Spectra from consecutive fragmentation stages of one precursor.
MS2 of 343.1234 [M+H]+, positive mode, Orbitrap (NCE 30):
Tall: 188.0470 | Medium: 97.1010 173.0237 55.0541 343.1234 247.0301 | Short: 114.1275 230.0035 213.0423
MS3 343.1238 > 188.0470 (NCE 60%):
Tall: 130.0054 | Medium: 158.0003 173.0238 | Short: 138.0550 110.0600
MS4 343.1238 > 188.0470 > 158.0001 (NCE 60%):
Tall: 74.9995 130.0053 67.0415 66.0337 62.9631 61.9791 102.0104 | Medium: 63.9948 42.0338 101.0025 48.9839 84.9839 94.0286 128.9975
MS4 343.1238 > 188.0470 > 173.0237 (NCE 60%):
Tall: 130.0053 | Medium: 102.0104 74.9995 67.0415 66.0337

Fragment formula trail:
C16H24ClN2O2S+ -(C8H13NS)-> C8H11ClNO2+ -(C2H6)-> C6H5ClNO2+
C16H24ClN2O2S+ -(C8H13NS)-> C8H11ClNO2+ -(CH3)-> C7H8ClNO2+
Q: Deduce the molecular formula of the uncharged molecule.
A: C16H23ClN2O2S
Q: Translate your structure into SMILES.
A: COc1cc(NC(=S)NC2CCCCCC2)c(OC)cc1Cl
